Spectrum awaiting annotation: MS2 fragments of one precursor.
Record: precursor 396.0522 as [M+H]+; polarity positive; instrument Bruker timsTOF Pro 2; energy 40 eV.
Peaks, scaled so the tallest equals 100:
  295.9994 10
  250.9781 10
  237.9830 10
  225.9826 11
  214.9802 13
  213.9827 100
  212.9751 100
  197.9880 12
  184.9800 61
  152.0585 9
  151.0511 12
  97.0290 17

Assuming [M+H]+, subtracting the adduct gives 396.0522 - 1.0073 = 395.0449 Da for the neutral.
There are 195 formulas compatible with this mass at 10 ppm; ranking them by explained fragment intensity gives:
C17H10F4N3O2P +0.6 ppm, 100%
C14H14N5O5PS -1.0 ppm, 100%
C12H8F2N9O3P -1.7 ppm, 100%
C17H15Cl2N3O4 +2.4 ppm, 100%
Result: C17H15Cl2N3O4 (+2.4 ppm, RDBE 11). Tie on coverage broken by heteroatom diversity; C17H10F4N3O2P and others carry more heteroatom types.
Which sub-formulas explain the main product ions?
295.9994 C12H8Cl2N3O2+, loss of C5H8O2
225.9826 C10H6Cl2NO+, loss of C7H10N2O3
213.9827 C9H6Cl2NO+, loss of C8H10N2O3
197.9880 C9H6Cl2N+, loss of C8H10N2O4
151.0511 C7H7N2O2+, loss of C10H9Cl2NO2
Fragmentation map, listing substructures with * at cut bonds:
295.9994 *c1nnc(COc2cnc3c(Cl)c(Cl)ccc3c2)o1
225.9826 *COc1cnc2c(Cl)c(Cl)ccc2c1
213.9827 *Oc1cnc2c(Cl)c(Cl)ccc2c1
197.9880 *c1cnc2c(Cl)c(Cl)ccc2c1
Matched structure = 7,8-dichloro-3-{[5-(3-methoxyoxolan-3-yl)-1,3,4-oxadiazol-2-yl]methoxy}quinoline, C17H15Cl2N3O4, COC1(c2nnc(COc3cnc4c(Cl)c(Cl)ccc4c3)o2)CCOC1
